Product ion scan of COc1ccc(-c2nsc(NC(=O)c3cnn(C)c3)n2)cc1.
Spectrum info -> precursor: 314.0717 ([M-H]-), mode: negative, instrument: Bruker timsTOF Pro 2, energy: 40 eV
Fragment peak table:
149.0469	1.00
106.0415	0.11 "C5H4N3-"
81.0465	0.07 "C4H5N2-"
Collision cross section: 178.4
